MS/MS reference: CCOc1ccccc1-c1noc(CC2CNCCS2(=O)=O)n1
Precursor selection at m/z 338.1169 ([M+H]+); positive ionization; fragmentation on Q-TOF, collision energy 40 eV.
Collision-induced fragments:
mz, I
68.050, 0.03
80.051, 0.03
82.066, 0.03
93.034, 0.07
96.045, 1.00
110.060, 0.03
111.068, 0.04
112.022, 0.04
120.045, 0.07
134.048, 0.09
135.056, 0.76
140.017, 0.04
158.028, 0.03
163.087, 0.09
173.072, 0.03
176.038, 0.04
